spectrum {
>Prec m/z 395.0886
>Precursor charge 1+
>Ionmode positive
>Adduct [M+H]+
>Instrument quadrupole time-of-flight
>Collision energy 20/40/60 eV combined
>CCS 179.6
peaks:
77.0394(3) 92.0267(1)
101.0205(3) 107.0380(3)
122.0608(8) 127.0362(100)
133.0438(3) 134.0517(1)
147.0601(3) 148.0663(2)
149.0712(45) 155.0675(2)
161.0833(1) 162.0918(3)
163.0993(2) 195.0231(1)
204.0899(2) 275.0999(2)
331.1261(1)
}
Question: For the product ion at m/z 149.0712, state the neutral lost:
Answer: C10H8F2O3S
Question: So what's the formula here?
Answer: C18H16F2N2O4S
Question: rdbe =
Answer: 11
Question: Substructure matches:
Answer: sulfone, methoxy, benzene ring, aryl fluoride
Question: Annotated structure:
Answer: COc1ccc(-c2noc(C(C)S(=O)(=O)Cc3ccc(F)c(F)c3)n2)cc1
